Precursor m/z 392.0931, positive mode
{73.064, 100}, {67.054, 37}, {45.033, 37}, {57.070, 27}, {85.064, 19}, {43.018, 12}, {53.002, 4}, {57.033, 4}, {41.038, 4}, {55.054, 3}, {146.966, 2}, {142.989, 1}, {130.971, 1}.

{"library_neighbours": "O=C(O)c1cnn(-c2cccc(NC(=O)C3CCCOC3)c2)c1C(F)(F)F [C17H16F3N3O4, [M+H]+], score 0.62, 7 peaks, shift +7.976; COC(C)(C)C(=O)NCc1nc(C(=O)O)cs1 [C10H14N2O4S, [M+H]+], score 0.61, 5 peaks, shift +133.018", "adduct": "[M+H]+", "candidate_formulas": "C16H22ClNO6S (+0.5 ppm), C17H24Cl2NO3P (-3.2 ppm), C15H11F2N7O4 (+4.5 ppm); 75 CHNOPSFCl formulas within 5 ppm", "formula": "C16H22ClNO6S", "fragments": "85.064 C5H9O+; 73.064 C4H9O+; 67.054 C5H7+; 57.070 C4H9+; 45.033 C2H5O+", "smiles": "COCC(C)Oc1ccc(Cl)cc1S(=O)(=O)NC(=O)C1CCCOC1", "instrument": "Orbitrap ID-X", "collision_energy": "60% (normalized)"}
